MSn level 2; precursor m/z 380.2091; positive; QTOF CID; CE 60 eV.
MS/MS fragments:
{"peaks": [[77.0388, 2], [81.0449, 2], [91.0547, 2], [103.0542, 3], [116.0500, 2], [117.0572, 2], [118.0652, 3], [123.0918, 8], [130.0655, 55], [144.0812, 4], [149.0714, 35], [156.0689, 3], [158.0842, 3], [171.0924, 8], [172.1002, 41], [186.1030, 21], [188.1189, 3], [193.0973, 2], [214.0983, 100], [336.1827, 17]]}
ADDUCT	[M+H]+
NEUTRAL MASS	379.2008
PRECURSOR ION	C21H26N5O2+
FORMULA	C21H25N5O2
RDBE	12
GROUPS	amide; benzene ring; imidazole; pyrazole
SMILES	Cc1nccn1-c1ccc(CNC(=O)c2nn(C)c3c2CC(C)OC3C)cc1
